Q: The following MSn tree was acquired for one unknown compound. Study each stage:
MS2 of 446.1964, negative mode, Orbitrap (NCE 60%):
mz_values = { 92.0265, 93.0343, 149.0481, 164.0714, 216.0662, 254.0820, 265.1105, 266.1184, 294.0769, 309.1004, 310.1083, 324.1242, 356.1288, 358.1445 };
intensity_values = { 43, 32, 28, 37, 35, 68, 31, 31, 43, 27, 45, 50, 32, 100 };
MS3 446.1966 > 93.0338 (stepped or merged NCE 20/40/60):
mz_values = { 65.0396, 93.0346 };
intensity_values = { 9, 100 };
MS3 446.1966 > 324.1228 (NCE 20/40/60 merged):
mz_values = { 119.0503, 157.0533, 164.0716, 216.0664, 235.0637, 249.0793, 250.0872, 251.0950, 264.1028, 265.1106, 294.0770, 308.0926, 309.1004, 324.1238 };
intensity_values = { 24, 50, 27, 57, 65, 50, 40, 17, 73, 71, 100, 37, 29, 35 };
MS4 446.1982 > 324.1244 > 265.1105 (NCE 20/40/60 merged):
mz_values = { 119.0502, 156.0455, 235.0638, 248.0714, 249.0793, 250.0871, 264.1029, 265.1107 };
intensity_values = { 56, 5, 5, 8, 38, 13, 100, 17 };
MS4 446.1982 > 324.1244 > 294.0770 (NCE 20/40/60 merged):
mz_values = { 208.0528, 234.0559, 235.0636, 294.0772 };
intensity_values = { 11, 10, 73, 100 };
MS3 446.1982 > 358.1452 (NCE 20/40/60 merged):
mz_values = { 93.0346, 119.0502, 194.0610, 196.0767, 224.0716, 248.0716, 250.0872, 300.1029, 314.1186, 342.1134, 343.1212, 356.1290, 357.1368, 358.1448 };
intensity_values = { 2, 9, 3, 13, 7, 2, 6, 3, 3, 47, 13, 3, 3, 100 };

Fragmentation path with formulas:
C27H28NO5- -(C21H23NO4)-> C6H5O-
C27H28NO5- -(C8H10O)-> C19H18NO4- -(C2H3O2)-> C17H15NO2-
C27H28NO5- -(C8H10O)-> C19H18NO4- -(C2H6)-> C17H12NO4-
C27H28NO5- -(C4H8O2)-> C23H20NO3-
Adduct	[M-H]-
Formula	C27H29NO5
Smiles	CCOc1ccc(C2C(C(=O)OC)=C(C)NC3=C2C(=O)CC(c2ccc(OC)cc2)C3)cc1
Name	methyl 4-(4-ethoxyphenyl)-7-(4-methoxyphenyl)-2-methyl-5-oxo-1,4,5,6,7,8-hexahydroquinoline-3-carboxylate
